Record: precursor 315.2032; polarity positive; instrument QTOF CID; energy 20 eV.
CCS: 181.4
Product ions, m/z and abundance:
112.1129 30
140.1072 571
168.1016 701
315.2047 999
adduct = [M+Na]+
neutral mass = 292.2151
precursor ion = C17H28N2NaO2+
fragments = 168.1016 C9H14NO2+, 140.1072 C8H14NO+, 112.1129 C7H14N+
formula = C17H28N2O2
rdbe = 5
groups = urea; piperidine; pyrrolidine
smiles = O=C(NC1CCOC2(CCCCC2)C1)N1CC2CCC1C2
name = N-{1-oxaspiro[5.5]undecan-4-yl}-2-azabicyclo[2.2.1]heptane-2-carboxamide
